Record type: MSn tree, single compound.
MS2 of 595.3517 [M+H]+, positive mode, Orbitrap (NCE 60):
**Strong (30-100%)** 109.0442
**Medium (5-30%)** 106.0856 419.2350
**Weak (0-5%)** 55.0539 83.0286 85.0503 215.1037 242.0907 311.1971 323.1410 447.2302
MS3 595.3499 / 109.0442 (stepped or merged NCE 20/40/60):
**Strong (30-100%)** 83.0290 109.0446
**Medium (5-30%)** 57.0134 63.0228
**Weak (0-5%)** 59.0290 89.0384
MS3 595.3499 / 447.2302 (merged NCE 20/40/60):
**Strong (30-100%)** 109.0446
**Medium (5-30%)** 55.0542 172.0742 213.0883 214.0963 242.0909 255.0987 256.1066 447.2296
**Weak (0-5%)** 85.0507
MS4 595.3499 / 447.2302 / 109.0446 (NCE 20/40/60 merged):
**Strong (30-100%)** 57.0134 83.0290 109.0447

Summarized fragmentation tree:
C31H44FN8O3+, minus C24H38N8O3 gives C7H6F+
C31H44FN8O3+, minus C6H16N2O2 gives C25H28FN6O+, minus C18H22N6O gives C7H6F+
What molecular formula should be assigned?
C31H43FN8O3
Candidate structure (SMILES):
NCCOCCOCCNC(=O)Cc1ccc(Nc2nc(NCc3ccc(F)cc3)nc(NCC3CCCCC3)n2)cc1
Can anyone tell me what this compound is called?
AP-III-a4
